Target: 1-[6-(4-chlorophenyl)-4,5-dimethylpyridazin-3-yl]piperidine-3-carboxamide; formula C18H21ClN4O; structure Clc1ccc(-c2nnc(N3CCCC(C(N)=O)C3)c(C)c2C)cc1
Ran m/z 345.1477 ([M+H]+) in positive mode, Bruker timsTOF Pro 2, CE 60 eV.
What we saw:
m/z: 235.064,217.053,272.093,67.054,258.079,111.000,244.065,260.085,246.079,121.076,108.045,94.065,138.011,80.049,234.078
RA: 100,50,43,40,39,34,32,31,28,25,23,22,22,20,19
Collision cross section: 185.2
